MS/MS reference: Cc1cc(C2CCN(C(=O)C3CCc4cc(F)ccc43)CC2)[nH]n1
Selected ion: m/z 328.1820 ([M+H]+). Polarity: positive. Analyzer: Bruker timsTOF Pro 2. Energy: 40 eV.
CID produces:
135.0611:100[C9H8F+] 166.1345:50 164.1190:20 149.1081:7 115.0548:7[C9H7+] 109.0763:5[C6H9N2+]
CCS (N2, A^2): 178.5
